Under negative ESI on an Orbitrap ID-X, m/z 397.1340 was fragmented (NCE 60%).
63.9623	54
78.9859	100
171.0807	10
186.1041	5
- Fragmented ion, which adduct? [M-H]-
- Neutral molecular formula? C20H22N4O3S
- Formula, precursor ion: C20H21N4O3S-
- How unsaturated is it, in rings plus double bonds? 12
- Assigned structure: Cc1nn(C)c(NC(=O)Nc2ccc(CS(C)(=O)=O)cc2)c1-c1ccccc1
- Compound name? 3-(1,3-dimethyl-4-phenyl-1H-pyrazol-5-yl)-1-[4-(methanesulfonylmethyl)phenyl]urea
